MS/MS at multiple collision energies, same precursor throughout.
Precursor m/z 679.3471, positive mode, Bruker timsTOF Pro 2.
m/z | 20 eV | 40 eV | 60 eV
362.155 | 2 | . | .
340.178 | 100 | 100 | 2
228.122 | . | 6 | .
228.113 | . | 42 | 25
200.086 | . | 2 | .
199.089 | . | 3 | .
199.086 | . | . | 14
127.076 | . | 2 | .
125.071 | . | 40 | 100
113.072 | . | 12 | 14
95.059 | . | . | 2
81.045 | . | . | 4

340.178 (C18H22N5O2+) is most intense at low collision energy but is overtaken by 125.071 (C6H9N2O+) at high collision energy.
1. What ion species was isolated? [2M+H]+
2. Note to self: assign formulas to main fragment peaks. 340.178 C18H22N5O2+; 228.113 C13H14N3O+; 199.086 C12H11N2O+; 125.071 C6H9N2O+; 113.072 C5H9N2O+
3. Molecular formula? C18H21N5O2
4. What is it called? 4-(3,5-dimethyl-1H-pyrazol-1-yl)-N-{[1-(2-hydroxyethyl)-1H-pyrazol-4-yl]methyl}benzamide
5. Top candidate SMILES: c1cc(C(=O)NCc2cnn(CCO)c2)ccc1-n1nc(C)cc1C
